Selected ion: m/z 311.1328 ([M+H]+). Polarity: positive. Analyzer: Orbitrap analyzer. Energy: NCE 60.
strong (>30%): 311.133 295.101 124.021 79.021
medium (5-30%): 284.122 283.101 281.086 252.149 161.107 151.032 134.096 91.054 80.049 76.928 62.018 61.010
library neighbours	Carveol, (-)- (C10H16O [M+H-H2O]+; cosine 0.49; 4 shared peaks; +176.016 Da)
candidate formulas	C17H18N4S (+1.0 ppm), C13H21ClF2N2O2 (-1.4 ppm), C6H18ClF3N8O (+3.6 ppm); 19 CHNOPSFCl formulas within 5 ppm
formula	C17H18N4S
fragments	295.101 C16H15N4S+; 283.101 C15H15N4S+; 281.086 C15H13N4S+; 161.107 C10H13N2+; 151.032 C7H7N2S+
name	N-(1,3-benzothiazol-2-yl)-4-ethyl-5,6,7,8-tetrahydroquinazolin-2-amine
smiles	c1(Nc2nc3ccccc3s2)nc(CC)c2c(n1)CCCC2
